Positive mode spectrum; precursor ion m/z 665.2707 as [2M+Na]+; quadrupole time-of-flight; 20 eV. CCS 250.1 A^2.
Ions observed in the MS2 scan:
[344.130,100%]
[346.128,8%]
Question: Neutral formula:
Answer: C17H23NO3S
